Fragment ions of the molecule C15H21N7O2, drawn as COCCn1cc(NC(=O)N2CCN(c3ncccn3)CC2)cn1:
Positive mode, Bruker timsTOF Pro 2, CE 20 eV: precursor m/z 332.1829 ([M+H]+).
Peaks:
122.0718 <14>, 148.0876 <2>, 149.0831 <6>, 165.1143 <100>, 168.0773 <18>, 191.0933 <75>, 332.1839 <12>
CCS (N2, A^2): 187.6
